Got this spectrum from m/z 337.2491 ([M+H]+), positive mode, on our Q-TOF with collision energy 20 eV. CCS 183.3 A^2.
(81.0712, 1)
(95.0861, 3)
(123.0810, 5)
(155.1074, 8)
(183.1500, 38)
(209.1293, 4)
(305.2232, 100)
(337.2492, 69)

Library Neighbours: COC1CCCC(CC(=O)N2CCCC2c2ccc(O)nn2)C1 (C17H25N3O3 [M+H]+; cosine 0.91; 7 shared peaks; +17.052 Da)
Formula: C19H32N2O3
Fragments: 305.2232 C18H29N2O2+; 183.1500 C10H19N2O+; 155.1074 C9H15O2+
Neutral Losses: CH4O (methanol) to 305.2232
Smiles: COC1CCCC(CC(=O)N2CCC(N3CCCCC3=O)CC2)C1
